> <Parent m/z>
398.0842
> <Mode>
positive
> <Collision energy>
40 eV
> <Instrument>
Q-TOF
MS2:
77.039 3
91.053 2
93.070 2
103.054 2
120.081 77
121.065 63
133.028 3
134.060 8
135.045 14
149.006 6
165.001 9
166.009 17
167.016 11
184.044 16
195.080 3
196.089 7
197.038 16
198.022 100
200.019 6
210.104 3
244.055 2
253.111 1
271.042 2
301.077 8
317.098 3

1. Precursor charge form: [M+H]+
2. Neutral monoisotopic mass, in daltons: 397.0766
3. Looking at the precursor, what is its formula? C16H20N3O5S2+
4. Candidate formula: C16H19N3O5S2
5. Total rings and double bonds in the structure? 9
6. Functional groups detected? amide; sulfonamide; benzene ring
7. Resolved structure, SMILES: c1cc(S(N)(=O)=O)c(C)cc1CNC(=O)c1ccc(S(N)(=O)=O)c(C)c1
